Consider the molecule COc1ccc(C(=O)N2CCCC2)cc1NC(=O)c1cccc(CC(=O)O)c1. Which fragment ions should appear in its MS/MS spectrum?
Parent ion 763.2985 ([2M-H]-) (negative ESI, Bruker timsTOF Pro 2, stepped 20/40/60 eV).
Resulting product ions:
305.129, 31 | 321.123, 3 | 337.155, 100 | 381.145, 34 | 763.298, 2
CCS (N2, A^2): 262.1
